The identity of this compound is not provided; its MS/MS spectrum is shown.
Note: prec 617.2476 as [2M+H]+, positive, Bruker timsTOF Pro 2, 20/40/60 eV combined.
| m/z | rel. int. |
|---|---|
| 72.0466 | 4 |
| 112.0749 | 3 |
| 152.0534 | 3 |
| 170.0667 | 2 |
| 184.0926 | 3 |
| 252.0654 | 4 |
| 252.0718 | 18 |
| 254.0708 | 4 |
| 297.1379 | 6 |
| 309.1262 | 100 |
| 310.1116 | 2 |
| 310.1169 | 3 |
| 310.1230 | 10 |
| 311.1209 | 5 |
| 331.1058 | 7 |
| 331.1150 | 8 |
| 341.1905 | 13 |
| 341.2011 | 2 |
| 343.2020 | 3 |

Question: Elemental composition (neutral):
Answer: C15H20N2O3S
Question: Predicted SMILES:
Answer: CCN1CC(C(=O)N2CCOC(c3cccs3)C2)CC1=O
